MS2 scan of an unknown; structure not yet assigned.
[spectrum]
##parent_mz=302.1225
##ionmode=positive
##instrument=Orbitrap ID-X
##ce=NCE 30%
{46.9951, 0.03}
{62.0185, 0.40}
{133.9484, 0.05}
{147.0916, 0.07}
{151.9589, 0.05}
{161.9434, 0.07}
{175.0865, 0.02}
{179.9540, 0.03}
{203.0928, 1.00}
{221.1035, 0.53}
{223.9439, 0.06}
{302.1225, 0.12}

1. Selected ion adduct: [M+H]+
2. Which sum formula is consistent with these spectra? C12H14F3N5O
3. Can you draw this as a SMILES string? Cc1nn(C)c(C)c1-c1cc(C(=O)NCC(F)(F)F)[nH]n1
